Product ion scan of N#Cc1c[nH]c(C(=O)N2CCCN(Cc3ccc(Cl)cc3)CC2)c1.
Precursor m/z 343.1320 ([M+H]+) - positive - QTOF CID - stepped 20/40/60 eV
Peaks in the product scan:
89.039 7 C7H5+
99.000 4
125.016 100 C7H6Cl+
127.087 3 C6H11N2O+
225.116 10 C12H18ClN2+
343.133 16 C18H20ClN4O+
